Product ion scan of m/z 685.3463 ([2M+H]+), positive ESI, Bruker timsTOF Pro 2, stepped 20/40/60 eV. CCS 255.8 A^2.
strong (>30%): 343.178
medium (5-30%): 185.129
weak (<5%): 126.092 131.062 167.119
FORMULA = C18H22N4O3
PRECURSOR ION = C36H45N8O6+
FRAGMENTS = 343.178 C18H23N4O3+, 185.129 C9H17N2O2+
SMILES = CNC(=O)C12CCOCC1CN(C(=O)Cc1ccc3cn[nH]c3c1)C2
NAME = (3aR,7aR)-2-[2-(1H-indazol-6-yl)acetyl]-N-methyl-octahydropyrano[3,4-c]pyrrole-7a-carboxamide
